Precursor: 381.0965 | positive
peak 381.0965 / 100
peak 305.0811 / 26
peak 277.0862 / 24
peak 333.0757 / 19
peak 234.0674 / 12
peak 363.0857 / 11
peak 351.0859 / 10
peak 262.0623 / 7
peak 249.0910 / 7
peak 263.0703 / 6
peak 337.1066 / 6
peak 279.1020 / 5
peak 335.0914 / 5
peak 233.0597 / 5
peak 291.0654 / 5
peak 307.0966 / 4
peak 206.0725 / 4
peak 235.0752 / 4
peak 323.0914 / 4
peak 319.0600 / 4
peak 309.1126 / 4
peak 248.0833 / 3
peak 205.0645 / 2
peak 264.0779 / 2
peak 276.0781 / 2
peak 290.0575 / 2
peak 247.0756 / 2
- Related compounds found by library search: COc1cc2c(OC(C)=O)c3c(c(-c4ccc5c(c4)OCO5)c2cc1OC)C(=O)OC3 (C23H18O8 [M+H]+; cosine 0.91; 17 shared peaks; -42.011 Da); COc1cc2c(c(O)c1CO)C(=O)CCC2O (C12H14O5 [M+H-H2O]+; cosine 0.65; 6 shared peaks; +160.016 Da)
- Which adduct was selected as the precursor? [M+H]+
- Possible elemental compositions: C21H16O7 (-1.0 ppm), C14H18F6O3S (+3.0 ppm), C10H18ClN8O4P (+4.0 ppm), C14H13F5N4O3 (-4.1 ppm), C21H20Cl2F2 (-4.7 ppm); 88 CHNOPSFCl formulas within 5 ppm
- Proposed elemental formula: C21H16O7
- Which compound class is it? Lignans, neolignans and related compounds / Arylnaphthalene lignans
- SMILES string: COc1cc2c(O)c3c(c(-c4ccc5c(c4)OCO5)c2cc1OC)C(=O)OC3
- Give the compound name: Diphyllin
- Name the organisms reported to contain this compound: Cleistanthus collinus, Justicia procumbens, Taiwania cryptomerioides, Haplophyllum vulcanicum and others
- Which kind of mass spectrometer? Orbitrap ID-X
- Energy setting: stepped or merged NCE 20/45/60
